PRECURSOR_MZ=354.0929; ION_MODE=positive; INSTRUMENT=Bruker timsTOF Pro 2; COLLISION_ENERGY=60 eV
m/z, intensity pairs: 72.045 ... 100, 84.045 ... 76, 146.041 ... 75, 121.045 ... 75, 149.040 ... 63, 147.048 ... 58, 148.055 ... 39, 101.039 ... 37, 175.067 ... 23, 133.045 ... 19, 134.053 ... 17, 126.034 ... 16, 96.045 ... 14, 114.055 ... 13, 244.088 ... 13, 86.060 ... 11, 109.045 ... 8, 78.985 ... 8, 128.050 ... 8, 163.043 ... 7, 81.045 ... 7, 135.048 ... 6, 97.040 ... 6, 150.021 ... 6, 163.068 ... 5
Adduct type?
[M+H]+
From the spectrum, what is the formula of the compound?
C15H16FN3O4S
Detected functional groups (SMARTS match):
sulfonamide, benzene ring, morpholine, aryl fluoride
Which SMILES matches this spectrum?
CS(=O)(=O)N1CCOC(c2nnc(C=Cc3ccc(F)cc3)o2)C1
